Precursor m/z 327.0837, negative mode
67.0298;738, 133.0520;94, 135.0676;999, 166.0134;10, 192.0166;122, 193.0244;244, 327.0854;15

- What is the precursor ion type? [M-H]-
- Which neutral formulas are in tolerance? C15H13FN6S (+1.0 ppm), C12H20ClF2N2O2P (-2.8 ppm), C16H15F3O4 (-3.9 ppm); 37 CHNOPSFCl formulas within 5 ppm
- From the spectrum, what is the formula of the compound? C15H13FN6S
- What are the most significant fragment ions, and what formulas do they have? 67.0298 C3H3N2-
- Functional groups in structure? benzene ring; imidazole; aryl fluoride
- SMILES: Fc1ccc(-c2cn3nc(NCCn4ccnc4)sc3n2)cc1
- Which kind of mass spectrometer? Orbitrap ID-X
- Energy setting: NCE 30%
